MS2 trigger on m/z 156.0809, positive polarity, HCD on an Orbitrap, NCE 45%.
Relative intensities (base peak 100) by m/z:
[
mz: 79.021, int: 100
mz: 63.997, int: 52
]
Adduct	[M+H-2H2O]+
Candidate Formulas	C11H13NO2 (+0.7 ppm)
Formula	C11H13NO2
